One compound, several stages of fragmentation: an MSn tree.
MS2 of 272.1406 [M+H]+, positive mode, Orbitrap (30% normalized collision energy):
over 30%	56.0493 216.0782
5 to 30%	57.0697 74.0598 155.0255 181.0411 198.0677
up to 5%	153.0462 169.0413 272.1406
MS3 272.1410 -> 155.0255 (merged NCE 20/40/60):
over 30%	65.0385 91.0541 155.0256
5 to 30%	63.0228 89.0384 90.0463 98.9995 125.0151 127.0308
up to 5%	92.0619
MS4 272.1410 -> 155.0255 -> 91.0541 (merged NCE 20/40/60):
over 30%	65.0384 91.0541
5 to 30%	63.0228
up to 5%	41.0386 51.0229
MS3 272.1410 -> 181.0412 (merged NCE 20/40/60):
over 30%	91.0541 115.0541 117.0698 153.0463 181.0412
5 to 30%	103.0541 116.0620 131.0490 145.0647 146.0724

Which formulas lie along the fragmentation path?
C14H23ClNO2+ -(C6H15NO)-> C8H8ClO+ -(CHClO)-> C7H7+
C14H23ClNO2+ -(C4H13NO)-> C10H10ClO+
1. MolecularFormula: C14H22ClNO2
2. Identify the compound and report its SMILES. Cc1ccc(Cl)c(OCC(O)CNC(C)(C)C)c1
3. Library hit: Bupranolol
